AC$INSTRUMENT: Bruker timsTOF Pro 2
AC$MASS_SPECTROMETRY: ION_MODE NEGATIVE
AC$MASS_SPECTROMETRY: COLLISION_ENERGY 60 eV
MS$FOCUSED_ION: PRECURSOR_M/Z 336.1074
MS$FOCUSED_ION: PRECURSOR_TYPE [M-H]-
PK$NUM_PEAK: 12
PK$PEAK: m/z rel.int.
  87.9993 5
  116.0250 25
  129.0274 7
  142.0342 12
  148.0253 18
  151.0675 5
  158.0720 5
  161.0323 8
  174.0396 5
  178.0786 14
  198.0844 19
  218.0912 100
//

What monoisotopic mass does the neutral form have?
337.1150
Which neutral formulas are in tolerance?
C15H14F3N5O (-1.1 ppm), C12H23N3O4S2 (+5.0 ppm), C15H20ClN5S (+5.6 ppm); 58 CHNOPSFCl formulas within 10 ppm
Q: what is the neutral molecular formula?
C15H14F3N5O
Which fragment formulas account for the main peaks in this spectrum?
218.0912 C9H11F3N3-; 198.0844 C9H10F2N3-; 116.0250 C6H2N3-
What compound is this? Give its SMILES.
c1(C#N)c[nH]c(C(=O)N2CCCC(c3ncc(C(F)(F)F)[nH]3)C2)c1
